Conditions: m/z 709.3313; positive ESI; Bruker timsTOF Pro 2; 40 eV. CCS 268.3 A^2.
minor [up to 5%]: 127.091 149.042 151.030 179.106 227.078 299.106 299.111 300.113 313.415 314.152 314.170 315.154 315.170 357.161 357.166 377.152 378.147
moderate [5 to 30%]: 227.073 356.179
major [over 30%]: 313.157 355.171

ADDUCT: [2M+H]+
FORMULA: C17H26N2O4S
GROUPS: amide, methoxy, sulfonamide, benzene ring, piperazine
SMILES: COc1ccc(C(C)(C)C)cc1S(=O)(=O)N1CCN(C(C)=O)CC1
NAME: 1-[4-(5-tert-butyl-2-methoxybenzenesulfonyl)piperazin-1-yl]ethan-1-one
